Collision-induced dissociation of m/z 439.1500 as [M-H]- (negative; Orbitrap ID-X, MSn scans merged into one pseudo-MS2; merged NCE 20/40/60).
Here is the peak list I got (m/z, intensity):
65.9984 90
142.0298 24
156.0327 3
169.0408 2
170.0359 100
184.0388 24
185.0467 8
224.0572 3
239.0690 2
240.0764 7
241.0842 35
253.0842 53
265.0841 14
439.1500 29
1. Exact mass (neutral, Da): 440.1572
2. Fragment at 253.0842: C12H9N6O-
3. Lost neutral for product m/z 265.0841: C9H9F3
4. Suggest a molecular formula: C22H19F3N6O
5. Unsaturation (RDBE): 15
6. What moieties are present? benzene ring; pyrrolidine; trifluoromethyl
7. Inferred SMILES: Cn1c(-c2n[nH]c(=O)c3ccccc23)nnc1N1CCC(c2ccc(C(F)(F)F)cc2)C1
